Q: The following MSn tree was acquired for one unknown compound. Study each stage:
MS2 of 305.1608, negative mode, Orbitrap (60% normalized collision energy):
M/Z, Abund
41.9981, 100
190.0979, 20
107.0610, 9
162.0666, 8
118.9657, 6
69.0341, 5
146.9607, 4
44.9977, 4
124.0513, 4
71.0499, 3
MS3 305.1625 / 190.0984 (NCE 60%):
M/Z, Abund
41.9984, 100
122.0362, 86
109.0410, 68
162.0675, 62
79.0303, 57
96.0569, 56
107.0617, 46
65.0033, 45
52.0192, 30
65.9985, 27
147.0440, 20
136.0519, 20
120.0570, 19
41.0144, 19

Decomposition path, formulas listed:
C15H21N4O3-, minus C5H9NO2 gives C10H12N3O-
Question: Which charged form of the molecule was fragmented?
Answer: [M-H]-
Question: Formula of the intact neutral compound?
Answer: C15H22N4O3
Question: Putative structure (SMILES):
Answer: Cc1cc(=O)[nH]c(N2CCCC(NC(=O)OCC3CC3)C2)n1
